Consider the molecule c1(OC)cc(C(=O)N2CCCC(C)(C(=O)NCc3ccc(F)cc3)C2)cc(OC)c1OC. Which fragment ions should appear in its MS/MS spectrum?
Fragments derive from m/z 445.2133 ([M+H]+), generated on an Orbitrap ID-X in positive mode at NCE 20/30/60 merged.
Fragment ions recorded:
(445.214,47);(320.149,9);(292.155,2);(233.145,13);(195.065,100);(167.070,3);(152.047,5);(139.075,3);(109.064,2);(109.045,3)
